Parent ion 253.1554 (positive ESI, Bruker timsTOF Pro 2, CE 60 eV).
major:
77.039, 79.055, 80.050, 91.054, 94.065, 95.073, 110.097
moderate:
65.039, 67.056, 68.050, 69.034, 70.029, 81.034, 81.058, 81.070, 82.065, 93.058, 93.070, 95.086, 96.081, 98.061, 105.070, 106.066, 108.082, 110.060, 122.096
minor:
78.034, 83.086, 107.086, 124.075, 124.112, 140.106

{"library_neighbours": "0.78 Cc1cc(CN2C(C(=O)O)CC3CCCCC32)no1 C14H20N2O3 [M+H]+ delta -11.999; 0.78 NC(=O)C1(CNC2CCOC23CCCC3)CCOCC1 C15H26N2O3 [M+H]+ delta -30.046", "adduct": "[M+H]+", "candidate_formulas": "C13H20N2O3 (+2.9 ppm), C11H22F2N2S (+3.8 ppm), C7H21N6O2P (+7.0 ppm), C13H23ClF2 (+9.9 ppm); 10 CHNOPSFCl formulas within 10 ppm", "formula": "C13H20N2O3", "rdbe": "5", "smiles": "CC1(C)CN(C(=O)C(=O)NC2CC2)C2COCC21"}
